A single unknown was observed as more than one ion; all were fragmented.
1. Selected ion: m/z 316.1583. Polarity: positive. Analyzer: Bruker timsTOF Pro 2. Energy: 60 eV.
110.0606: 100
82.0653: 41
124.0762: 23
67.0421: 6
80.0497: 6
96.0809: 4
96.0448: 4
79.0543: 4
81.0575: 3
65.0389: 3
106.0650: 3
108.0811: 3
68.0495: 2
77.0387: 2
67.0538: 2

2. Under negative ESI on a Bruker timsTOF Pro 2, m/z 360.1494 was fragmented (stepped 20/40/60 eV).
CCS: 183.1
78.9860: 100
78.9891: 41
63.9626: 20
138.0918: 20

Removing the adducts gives 315.1510 from 316.1583 as [M+H]+; 315.1512 from 360.1494 as [M+HCOO]-.
{"formula": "C15H25NO4S", "fragments": "from the [M+HCOO]- precursor, 78.9860 CH3O2S-; 63.9626 O2S-", "smiles": "CCc1noc(C)c1CS(=O)(=O)CC1(O)CCC(C)CC1", "name": "1-{[(3-ethyl-5-methyl-1,2-oxazol-4-yl)methanesulfonyl]methyl}-4-methylcyclohexan-1-ol"}
